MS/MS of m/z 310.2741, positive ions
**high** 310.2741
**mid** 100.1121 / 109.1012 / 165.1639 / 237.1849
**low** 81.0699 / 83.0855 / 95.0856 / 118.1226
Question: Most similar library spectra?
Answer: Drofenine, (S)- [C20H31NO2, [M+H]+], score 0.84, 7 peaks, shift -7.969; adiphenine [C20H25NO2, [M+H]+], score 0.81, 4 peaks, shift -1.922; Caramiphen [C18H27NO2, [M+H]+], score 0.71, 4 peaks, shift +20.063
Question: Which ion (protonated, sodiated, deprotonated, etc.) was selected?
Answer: [M+H]+
Question: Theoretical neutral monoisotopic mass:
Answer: 309.2668
Question: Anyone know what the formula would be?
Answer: C19H35NO2
Question: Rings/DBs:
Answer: 3
Question: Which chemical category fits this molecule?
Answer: Carboxylic acids and derivatives / Carboxylic acid derivatives
Question: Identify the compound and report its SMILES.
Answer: CCN(CC)CCOC(=O)C1(C2CCCCC2)CCCCC1
Question: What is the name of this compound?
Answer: dicyclomine
Question: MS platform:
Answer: Orbitrap ID-X
Question: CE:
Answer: 20% (normalized)
